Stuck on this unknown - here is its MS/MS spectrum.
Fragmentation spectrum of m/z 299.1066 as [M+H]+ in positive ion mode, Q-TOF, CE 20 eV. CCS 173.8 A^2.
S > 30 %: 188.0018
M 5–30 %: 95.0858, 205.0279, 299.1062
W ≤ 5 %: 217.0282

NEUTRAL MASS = 298.0987
PRECURSOR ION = C13H19N2O4S+
FRAGMENTS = 217.0282 C7H9N2O4S+; 205.0279 C6H9N2O4S+; 188.0018 C6H6NO4S+; 95.0858 C7H11+
FORMULA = C13H18N2O4S
RDBE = 6
GROUPS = amide, sulfonamide, furan
SMILES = N(CC1CC=CCC1)C(=O)c1cc(S(N)(=O)=O)oc1C
